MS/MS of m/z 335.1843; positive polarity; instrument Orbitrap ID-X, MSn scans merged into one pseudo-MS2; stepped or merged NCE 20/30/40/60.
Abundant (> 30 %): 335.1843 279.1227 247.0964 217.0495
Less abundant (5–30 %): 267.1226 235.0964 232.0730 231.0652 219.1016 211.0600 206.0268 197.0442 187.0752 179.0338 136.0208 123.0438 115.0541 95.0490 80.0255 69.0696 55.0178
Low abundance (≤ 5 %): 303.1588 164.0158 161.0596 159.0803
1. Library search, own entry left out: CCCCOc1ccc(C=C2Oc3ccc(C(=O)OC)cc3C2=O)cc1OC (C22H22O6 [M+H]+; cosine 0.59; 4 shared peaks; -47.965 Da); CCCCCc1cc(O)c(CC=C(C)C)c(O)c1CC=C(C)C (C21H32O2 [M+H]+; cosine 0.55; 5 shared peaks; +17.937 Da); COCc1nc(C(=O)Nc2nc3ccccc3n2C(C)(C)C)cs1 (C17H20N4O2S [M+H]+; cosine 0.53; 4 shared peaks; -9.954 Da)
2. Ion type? [M+H]+
3. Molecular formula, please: C19H26O5
4. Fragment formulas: 279.1227 C15H19O5+, 247.0964 C14H15O4+, 217.0495 C12H9O4+
5. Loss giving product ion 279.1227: C4H8
6. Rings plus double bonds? 7
7. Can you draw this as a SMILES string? O(C)C(=O)c1c2c(c(OC)c3c1CCC(C)(C)O3)OC(C)(C)CC2
